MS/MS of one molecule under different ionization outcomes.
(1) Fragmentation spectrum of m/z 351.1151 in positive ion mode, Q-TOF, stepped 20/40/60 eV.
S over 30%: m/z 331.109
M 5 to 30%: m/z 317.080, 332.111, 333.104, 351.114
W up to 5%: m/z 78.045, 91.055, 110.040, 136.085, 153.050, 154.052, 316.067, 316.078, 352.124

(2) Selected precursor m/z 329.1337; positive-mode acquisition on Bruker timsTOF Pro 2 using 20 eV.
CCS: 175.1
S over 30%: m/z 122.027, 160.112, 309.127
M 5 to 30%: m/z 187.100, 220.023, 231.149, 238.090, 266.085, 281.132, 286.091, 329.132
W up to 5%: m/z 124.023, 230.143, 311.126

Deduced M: 328.1259 from 351.1151 as [M+Na]+, 328.1264 from 329.1337 as [M+H]+.
- Molecular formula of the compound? C15H21FN2O3S
- Fragment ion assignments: from the [M+Na]+ precursor, 333.104 C15H19FN2NaO2S+; 331.109 C15H20N2NaO3S+; 78.045 C6H6+
- Compound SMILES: Cc1ccccc1C1(F)CCN(C(=O)CN(C)S(C)(=O)=O)C1
